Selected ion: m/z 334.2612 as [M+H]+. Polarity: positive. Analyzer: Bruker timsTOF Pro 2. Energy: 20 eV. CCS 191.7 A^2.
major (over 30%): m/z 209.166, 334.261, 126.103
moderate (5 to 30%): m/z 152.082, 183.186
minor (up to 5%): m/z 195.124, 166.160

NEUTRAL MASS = 333.2529
FRAGMENTS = 209.166 C12H21N2O+, 152.082 C7H10N3O+, 126.103 C6H12N3+
FORMULA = C18H31N5O
GROUPS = tertiary amine, urea, piperidine, pyrazole
SMILES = CCc1cc(NC(=O)NC2CCN(CC3CCCC3)CC2)n(C)n1
NAME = 1-[1-(cyclopentylmethyl)piperidin-4-yl]-3-(3-ethyl-1-methyl-1H-pyrazol-5-yl)urea
